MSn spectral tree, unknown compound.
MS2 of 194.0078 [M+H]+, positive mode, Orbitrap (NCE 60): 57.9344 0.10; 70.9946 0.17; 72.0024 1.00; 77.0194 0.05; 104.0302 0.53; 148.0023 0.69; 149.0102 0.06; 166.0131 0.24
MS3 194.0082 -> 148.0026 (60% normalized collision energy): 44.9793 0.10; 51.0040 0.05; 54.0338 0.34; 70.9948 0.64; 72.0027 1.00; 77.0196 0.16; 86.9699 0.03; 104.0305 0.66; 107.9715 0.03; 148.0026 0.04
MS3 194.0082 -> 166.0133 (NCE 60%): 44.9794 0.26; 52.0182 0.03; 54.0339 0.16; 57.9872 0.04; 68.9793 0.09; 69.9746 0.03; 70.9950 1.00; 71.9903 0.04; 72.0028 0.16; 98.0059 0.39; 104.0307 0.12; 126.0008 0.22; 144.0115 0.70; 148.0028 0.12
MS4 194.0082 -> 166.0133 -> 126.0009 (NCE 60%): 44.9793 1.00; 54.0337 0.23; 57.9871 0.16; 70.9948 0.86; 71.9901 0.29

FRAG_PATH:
C6H6F2NO2S+ -(CH2O2)-> C5H4F2NS+
C6H6F2NO2S+ -(CO)-> C5H6F2NOS+ -(F2H2)-> C5H4NOS+
FORMULA: C6H5F2NO2S
SMILES: Cc1csc(C(F)(F)C(=O)O)n1
